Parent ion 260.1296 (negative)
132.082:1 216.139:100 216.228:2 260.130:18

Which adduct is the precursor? [M-H]-. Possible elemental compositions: C15H19NO3 (+1.5 ppm), C9H20N5O2P (+5.4 ppm), C10H19F4NO2 (+6.5 ppm), C8H16FN7O2 (+7.4 ppm), C13H16FN5 (-8.0 ppm); 9 CHNOPSFCl formulas within 10 ppm. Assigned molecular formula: C15H19NO3. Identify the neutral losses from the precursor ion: CO2 (carbon dioxide) to 216.139. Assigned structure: C1CCc2c(C(=O)O)cccc2N1C(=O)C(C)CC. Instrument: Bruker timsTOF Pro 2. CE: 20 eV. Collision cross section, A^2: 167.5.
